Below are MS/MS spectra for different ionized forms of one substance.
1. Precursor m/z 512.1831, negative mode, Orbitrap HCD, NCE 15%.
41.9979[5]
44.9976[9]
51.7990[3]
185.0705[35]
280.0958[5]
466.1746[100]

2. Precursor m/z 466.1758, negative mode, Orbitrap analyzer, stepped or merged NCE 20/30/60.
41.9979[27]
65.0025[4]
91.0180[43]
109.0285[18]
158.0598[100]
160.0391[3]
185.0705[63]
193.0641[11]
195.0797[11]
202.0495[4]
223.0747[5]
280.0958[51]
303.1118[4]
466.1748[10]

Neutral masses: 467.1849 from 512.1831 as [M+HCOO]-; 467.1831 from 466.1758 as [M-H]-.
Q: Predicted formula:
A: C28H25N3O4
Q: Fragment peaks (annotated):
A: from the [M+HCOO]- precursor, 44.9976 CHO2-; 41.9979 CNO-
Q: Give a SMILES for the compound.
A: c1cc(C2C(C(=O)NCCc3c[nH]c4ccccc34)c3ccccc3C(=O)N2C)cc2c1OCO2
